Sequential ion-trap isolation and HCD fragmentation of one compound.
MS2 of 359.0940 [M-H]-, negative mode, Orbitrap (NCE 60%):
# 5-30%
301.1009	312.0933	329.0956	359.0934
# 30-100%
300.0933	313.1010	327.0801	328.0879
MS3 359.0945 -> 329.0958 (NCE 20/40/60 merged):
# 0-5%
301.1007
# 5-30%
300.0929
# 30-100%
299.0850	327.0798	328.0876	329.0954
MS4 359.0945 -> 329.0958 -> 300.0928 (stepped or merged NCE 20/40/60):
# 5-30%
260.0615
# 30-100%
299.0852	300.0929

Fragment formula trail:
C20H12FN4O2- -(NO)-> C20H12FN3O- -(CHO)-> C19H11FN3-
Chemical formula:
C20H13FN4O2
Class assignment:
Azoles / Imidazoles
Resolved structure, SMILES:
O=[N+]([O-])c1ccc(-c2nc(-c3ccc(F)cc3)c(-c3ccncc3)[nH]2)cc1
